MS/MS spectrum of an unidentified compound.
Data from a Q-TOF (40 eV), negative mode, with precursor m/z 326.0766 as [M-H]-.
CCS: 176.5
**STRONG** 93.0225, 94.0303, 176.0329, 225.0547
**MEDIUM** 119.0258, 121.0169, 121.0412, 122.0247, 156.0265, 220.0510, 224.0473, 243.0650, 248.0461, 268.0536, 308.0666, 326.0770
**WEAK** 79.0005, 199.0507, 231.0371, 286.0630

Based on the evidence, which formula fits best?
C14H12F3N3O3
Annotated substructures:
amide; phenol; pyridine; trifluoromethyl
Elucidated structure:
O=C(NCc1ccnc(OCC(F)(F)F)c1)c1cccnc1O
